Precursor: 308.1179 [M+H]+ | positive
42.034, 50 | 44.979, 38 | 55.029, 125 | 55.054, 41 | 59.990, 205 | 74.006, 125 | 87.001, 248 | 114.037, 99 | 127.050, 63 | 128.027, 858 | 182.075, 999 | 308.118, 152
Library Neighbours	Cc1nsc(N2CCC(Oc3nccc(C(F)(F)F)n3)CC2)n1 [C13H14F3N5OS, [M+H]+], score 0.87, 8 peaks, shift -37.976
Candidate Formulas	C14H23Cl2NO2 (+0.1 ppm), C13H17N5O2S (+1.1 ppm), C10H18FN5O3S (-2.7 ppm), C8H12F3N9O (-3.5 ppm), C18H14FN3O (-4.8 ppm); 21 CHNOPSFCl formulas within 5 ppm
Formula	C13H17N5O2S
Precursor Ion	C13H18N5O2S+
Smiles	COc1cnc(OC2CCN(c3nc(C)ns3)CC2)nc1
Name	5-methoxy-2-{[1-(3-methyl-1,2,4-thiadiazol-5-yl)piperidin-4-yl]oxy}pyrimidine
Instrument	Orbitrap ID-X, MSn scans merged into one pseudo-MS2
Collision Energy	NCE 15/20/40/60 merged
